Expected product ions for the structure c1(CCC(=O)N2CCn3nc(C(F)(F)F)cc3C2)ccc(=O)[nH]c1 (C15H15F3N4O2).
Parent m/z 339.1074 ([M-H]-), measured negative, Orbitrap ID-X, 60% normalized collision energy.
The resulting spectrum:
41.003: 23, 84.045: 28, 135.017: 100, 148.024: 14, 183.012: 71
190.059: 53
